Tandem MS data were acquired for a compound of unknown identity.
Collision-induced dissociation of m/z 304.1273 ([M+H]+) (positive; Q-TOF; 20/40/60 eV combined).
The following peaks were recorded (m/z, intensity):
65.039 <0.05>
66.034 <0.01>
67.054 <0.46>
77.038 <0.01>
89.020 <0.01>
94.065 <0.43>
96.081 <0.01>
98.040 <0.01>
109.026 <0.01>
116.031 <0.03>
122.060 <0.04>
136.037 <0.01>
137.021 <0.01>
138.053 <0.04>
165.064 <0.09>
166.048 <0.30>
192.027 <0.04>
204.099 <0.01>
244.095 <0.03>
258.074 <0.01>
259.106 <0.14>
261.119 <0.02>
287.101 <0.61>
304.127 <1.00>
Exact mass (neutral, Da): 303.1195
Formula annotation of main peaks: 287.101 C13H14F3N2O2+; 259.106 C12H14F3N2O+; 166.048 C6H7F3NO+; 94.065 C6H8N+; 67.054 C5H7+
Determine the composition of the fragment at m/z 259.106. C12H14F3N2O+
State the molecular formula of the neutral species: C13H16F3N3O2
Present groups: amide, nitrile, pyrrolidine, trifluoromethyl
Propose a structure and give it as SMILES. N#CC1(C(=O)N2CC(C(N)=O)C(C(F)(F)F)C2)CCCC1
